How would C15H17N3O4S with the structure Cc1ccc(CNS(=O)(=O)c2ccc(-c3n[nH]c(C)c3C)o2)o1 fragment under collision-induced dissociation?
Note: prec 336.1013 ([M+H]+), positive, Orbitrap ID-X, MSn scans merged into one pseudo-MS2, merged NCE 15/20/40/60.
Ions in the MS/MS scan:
>30%: 254.0595; 177.0658; 225.0329; 133.0759; 95.0490. 5-30%: 93.0572; 149.0708; 134.0837; 119.0603; 123.0551; 336.0992; 43.0178.
